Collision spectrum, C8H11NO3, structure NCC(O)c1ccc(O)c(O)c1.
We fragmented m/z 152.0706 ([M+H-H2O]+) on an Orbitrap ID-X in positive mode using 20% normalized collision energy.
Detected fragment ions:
+ 0-5%: [79.054 [C6H7+], 80.049]
++ 5-30%: [44.049 [C2H6N+], 106.065 [C7H8N+], 109.028 [C6H5O2+], 134.060 [C8H8NO+]]
+++ 30-100%: [107.049 [C7H7O+], 135.044 [C8H7O2+], 152.071 [C8H10NO2+]]
